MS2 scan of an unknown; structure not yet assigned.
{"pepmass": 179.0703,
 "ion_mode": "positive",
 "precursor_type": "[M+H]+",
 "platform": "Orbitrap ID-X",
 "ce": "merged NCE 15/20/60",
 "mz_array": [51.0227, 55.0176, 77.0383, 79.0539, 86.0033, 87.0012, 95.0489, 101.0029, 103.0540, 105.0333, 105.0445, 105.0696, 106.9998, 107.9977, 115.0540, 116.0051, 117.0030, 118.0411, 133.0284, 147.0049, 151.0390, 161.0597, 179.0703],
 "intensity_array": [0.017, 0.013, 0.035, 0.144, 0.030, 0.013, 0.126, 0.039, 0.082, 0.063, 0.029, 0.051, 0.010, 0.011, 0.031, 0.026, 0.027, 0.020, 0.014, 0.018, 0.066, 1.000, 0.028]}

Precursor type [M+H]+; M(neutral) = 179.0703 - 1.0073 = 178.0630 Da.
Candidate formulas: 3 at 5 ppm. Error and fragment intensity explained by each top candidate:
C10H10O3 +0.2 ppm, 89%
C8H12F2S +1.4 ppm, 12%
C5H11ClN4O +5.0 ppm, 4%
The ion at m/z 161.0597 discriminates the candidates: C10H10O3 gives C10H9O2+, while C8H12F2S offers no subformula.
C10H10O3 (+0.2 ppm, RDBE 6) gives the best fit to the product ions.
Fragments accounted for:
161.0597 C10H9O2+, loss of water (H2O)
151.0390 C8H7O3+, loss of ethylene (C2H4)
115.0540 C9H7+, loss of CH4O3
105.0696 C8H9+, loss of C2H2O3
105.0333 C7H5O+, loss of C3H6O2; benzoyl
103.0540 C8H7+, loss of C2H4O3
95.0489 C6H7O+, loss of C4H4O2
79.0539 C6H7+, loss of C4H4O3
77.0383 C6H5+, loss of C4H6O3; phenyl
Substructure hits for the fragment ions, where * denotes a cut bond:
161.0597 *C(=O)c1cccc2c1OC(C)C2
151.0390 *Cc1cccc(C(=O)O)c1O*
Match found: C10H10O3 / CC1Cc2cccc(C(=O)O)c2O1
Compound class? Coumarans
